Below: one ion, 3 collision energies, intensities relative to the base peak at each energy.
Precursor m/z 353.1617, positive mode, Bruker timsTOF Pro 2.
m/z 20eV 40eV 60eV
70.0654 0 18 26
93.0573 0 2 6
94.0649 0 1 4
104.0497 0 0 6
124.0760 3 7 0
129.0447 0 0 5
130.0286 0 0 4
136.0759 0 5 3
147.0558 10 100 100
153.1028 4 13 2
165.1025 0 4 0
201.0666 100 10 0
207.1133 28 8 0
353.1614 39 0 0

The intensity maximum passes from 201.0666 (C11H9N2O2+) at low energy to 147.0558 (C8H7N2O+) at high energy.
- What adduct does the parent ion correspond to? [M+H]+
- Give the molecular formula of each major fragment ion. 207.1133 C11H15N2O2+, 201.0666 C11H9N2O2+, 153.1028 C8H13N2O+, 147.0558 C8H7N2O+, 70.0654 C4H8N+
- Neutral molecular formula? C19H20N4O3
- Top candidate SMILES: C1(c2cc(C)on2)CCCN1C(=O)CCn1cnc2ccccc2c1=O
